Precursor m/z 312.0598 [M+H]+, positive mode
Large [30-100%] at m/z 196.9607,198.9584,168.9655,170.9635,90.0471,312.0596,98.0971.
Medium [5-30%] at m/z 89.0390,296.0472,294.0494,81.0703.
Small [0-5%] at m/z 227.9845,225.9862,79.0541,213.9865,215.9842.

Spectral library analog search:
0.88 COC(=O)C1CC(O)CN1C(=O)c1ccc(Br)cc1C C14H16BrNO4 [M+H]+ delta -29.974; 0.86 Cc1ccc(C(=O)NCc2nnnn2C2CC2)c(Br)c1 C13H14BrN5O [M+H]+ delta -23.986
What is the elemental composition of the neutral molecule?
C14H18BrNO2
Can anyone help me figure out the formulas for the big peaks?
294.0494 C14H17BrNO+, 225.9862 C9H9BrNO+, 196.9607 C8H6BrO+, 168.9655 C7H6Br+, 98.0971 C6H12N+, 90.0471 C7H6+, 89.0390 C7H5+, 81.0703 C6H9+
What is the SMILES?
N1(C(=O)c2cc(C)cc(Br)c2)CCCC1(C)CO
Which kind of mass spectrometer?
Bruker timsTOF Pro 2
Energy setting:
20/40/60 eV combined
Collision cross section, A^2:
166.4
